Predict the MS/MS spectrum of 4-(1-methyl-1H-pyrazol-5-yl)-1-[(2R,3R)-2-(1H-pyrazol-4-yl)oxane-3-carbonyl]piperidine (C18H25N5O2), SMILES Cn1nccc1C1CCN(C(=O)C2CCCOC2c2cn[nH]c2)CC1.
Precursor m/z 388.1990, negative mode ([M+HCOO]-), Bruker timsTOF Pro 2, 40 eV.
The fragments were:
95.0250 32
150.0572 2
232.1453 4
286.1671 5
296.1521 4
312.1825 13
342.1924 100
CCS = 193.2
